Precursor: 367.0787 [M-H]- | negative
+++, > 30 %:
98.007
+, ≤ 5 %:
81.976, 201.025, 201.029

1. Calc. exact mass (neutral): 368.0864
2. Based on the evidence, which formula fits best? C16H20N2O4S2
3. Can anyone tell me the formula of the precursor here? C16H19N2O4S2-
4. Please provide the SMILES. O(C)c1cc(OC)cc(S(=O)(=O)NC(c2ncc(C)s2)C2CC2)c1
5. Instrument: Bruker timsTOF Pro 2
6. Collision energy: 40 eV
7. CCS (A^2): 183.3
